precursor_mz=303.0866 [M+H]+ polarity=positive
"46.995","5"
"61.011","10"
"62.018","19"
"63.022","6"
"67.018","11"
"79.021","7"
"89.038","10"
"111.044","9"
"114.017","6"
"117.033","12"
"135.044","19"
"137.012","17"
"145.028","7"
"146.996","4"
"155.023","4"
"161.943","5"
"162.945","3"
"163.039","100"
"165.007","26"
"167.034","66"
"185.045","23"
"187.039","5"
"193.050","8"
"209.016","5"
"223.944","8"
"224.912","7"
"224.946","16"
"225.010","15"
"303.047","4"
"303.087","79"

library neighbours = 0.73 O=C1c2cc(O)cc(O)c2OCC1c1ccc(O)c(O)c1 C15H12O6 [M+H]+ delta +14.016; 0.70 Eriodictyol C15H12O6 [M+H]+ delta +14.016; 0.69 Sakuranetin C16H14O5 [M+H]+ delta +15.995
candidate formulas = C12H10F4N4O (+0.8 ppm), C16H14O6 (+0.9 ppm), C10H7FN10O (+1.6 ppm), C11H21Cl2FN2S (+2.2 ppm), C10H15F4N2O2P (-4.6 ppm); 28 CHNOPSFCl formulas within 5 ppm
formula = C16H14O6
diagnostic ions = 135.044 = methylenedioxybenzyl or methoxybenzoyl
rdbe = 10
np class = Shikimates and Phenylpropanoids > Flavonoids
smiles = COc1cc(O)c2c(c1)OC(c1cc(O)cc(O)c1)CC2=O
name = Blumeatin
reported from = Vitex agnus-castus, Dodonaea viscosa
instrument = Orbitrap ID-X
collision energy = NCE 20/30/60 merged
